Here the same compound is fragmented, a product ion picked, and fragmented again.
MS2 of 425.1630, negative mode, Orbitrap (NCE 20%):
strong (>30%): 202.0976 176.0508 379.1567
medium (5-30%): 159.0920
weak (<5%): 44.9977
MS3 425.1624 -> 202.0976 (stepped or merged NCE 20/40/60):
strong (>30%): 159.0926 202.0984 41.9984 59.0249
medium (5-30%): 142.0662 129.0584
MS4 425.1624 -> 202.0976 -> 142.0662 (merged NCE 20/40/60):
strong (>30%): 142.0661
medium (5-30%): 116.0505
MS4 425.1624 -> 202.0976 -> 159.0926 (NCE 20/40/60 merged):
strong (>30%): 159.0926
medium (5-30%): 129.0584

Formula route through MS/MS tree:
C22H22FN4O4- -(C11H10FNO3)-> C11H12N3O- -(CH4N2O)-> C10H8N-
C22H22FN4O4- -(C11H10FNO3)-> C11H12N3O- -(CHNO)-> C10H11N2-
What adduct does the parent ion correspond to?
[M+HCOO]-
Provide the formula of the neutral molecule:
C21H21FN4O2
Structure, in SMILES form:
O=C(NCCc1c[nH]c2ccccc12)NC1CC(=O)N(c2ccc(F)cc2)C1
